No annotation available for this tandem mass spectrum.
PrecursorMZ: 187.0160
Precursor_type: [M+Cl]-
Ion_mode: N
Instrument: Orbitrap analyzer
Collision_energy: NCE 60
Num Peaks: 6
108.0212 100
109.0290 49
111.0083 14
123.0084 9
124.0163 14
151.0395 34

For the [M+Cl]- case the neutral comes to 187.0160 - 34.9694 = 152.0466 Da.
Within 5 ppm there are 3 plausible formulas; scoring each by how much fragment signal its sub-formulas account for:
C3H9ClN4O +0.7 ppm, 0%
C6H10F2S -3.5 ppm, 33%
C8H8O3 -4.9 ppm, 100%
Peak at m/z 108.0212: consistent with C6H4O2- from C8H8O3, impossible for C6H10F2S.
Fragment-based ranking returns C8H8O3; error = -4.9 ppm, RDBE = 5.
Main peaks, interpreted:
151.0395 C8H7O3-, loss of hydrogen chloride (ClH)
109.0290 C6H5O2-, loss of C2H3ClO
108.0212 C6H4O2-, loss of C2H4ClO
Fragment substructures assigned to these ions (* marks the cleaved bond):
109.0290 *c1ccc(O)c(O)c1
108.0212 *c1ccc(O)c(O)c1
Class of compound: Organooxygen compounds / Carbonyl compounds
In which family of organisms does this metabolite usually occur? Pinaceae
It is 3',4'-Dihydroxyacetophenone, C8H8O3; SMILES string CC(=O)c1ccc(O)c(O)c1.
